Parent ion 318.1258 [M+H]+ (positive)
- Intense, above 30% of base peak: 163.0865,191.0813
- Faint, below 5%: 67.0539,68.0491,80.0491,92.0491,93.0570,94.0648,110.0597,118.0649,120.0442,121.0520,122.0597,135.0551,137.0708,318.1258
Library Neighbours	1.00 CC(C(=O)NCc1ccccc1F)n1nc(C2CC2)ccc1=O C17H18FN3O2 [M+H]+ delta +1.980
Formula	C16H19N3O2S
Fragments	191.0813 C10H11N2O2+; 163.0865 C9H11N2O+; 137.0708 C7H9N2O+; 121.0520 C7H7NO+
Smiles	CC(C(=O)NCCc1cccs1)n1nc(C2CC2)ccc1=O
Instrument	Orbitrap ID-X
Collision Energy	NCE 15/20/60 merged
